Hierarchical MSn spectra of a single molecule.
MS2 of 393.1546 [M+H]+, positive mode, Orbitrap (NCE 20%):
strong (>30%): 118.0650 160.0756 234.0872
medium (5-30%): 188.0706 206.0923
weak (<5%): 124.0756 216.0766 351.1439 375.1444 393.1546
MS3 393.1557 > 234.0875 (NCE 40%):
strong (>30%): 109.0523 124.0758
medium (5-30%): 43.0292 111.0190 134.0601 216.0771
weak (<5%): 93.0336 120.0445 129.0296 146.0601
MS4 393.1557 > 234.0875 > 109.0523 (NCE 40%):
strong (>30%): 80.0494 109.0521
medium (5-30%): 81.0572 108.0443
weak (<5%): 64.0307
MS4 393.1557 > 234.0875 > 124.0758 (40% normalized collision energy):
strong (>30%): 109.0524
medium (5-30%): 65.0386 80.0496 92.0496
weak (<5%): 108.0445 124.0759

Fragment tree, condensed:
C21H21N4O4+ -(C10H9NO)-> C11H12N3O3+ -(C5H5N2O2)-> C6H7NO+
C21H21N4O4+ -(C10H9NO)-> C11H12N3O3+ -(C4H2N2O2)-> C7H10NO+
{"formula": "C21H20N4O4", "smiles": "COc1ccccc1NC(=O)Cc1noc(C2Cc3ccccc3N2C(C)=O)n1"}
